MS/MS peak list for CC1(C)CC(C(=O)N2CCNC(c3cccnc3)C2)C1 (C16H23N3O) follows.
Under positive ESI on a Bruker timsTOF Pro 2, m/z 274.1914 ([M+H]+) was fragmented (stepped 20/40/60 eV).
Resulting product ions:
# 30-100%
274.1922 [C16H24N3O+]	164.1190 [C9H14N3+]	80.0503 [C5H6N+]
# 5-30%
154.1232 [C9H16NO+]	147.0923 [C9H11N2+]	121.0767 [C7H9N2+]	106.0658 [C7H8N+]	83.0863 [C6H11+]
Collision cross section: 170.2
